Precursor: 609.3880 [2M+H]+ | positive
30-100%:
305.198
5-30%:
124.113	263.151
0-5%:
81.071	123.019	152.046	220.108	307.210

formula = C16H24N4O2
fragments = 305.198 C16H25N4O2+; 263.151 C13H19N4O2+; 152.046 C6H6N3O2+; 124.113 C8H14N+
groups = amide, tertiary amine, pyrrolidine
smiles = CC(C)Oc1cnc(C(=O)N2CCC3(CCN(C)C3)C2)cn1
instrument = Bruker timsTOF Pro 2
collision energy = stepped 20/40/60 eV
ccs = 255.9
